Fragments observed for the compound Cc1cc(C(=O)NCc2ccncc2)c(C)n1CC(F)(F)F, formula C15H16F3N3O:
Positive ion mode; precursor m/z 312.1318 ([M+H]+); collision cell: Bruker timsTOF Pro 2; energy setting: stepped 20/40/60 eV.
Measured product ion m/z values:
80.049   4 C5H6N+
107.061   8 C6H7N2+
107.073   6 C7H9N+
115.036   2
135.055   3 C7H7N2O+
178.084   6 C8H11F3N+
184.057   2 C9H8F2NO+
204.063   100 C9H9F3NO+
312.132   81 C15H17F3N3O+
Ion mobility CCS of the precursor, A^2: 176.5
